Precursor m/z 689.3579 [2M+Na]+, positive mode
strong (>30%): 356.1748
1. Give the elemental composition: C18H24FN3O2
2. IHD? 8
3. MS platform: Bruker timsTOF Pro 2
4. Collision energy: 40 eV
5. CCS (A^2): 258.2
